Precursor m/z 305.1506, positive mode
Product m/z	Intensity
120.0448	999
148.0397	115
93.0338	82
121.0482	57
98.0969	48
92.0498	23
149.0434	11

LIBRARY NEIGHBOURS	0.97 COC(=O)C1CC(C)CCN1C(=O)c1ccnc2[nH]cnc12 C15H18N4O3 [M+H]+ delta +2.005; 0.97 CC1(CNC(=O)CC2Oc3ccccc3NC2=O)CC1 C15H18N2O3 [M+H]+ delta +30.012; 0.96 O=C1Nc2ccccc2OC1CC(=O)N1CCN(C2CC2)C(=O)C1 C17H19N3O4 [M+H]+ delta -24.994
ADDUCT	[M+H]+
CANDIDATE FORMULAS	C16H20N2O4 (+3.3 ppm), C13H24ClF3O2 (+5.4 ppm), C16H20F4O (-5.6 ppm), C11H18F2N6O2 (-8.6 ppm); 31 CHNOPSFCl formulas within 10 ppm
FORMULA	C16H20N2O4
SMILES	CC1(C)CN(C(=O)CC2Oc3ccccc3NC2=O)CC1O
INSTRUMENT	Bruker timsTOF Pro 2
COLLISION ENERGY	60 eV
CCS	172.2
